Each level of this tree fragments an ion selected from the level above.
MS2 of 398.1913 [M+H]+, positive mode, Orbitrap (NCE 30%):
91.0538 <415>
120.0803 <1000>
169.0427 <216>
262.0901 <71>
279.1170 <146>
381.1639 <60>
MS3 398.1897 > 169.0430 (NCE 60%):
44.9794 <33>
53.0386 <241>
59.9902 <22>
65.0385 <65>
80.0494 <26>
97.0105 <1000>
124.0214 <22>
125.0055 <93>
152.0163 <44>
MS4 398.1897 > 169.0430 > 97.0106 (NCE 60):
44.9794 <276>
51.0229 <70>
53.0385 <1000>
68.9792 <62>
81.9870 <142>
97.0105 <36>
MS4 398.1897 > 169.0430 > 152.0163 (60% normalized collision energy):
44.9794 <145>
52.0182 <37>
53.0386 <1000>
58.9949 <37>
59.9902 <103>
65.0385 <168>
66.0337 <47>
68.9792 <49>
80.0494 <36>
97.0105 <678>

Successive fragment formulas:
C22H28N3O2S+ -(C15H19NO)-> C7H9N2OS+ -(H3N)-> C7H6NOS+
1. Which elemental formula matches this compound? C22H27N3O2S
2. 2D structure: C1c2sc(NC(=O)C3CCCCC3)c(C(N)=O)c2CCN1Cc1ccccc1
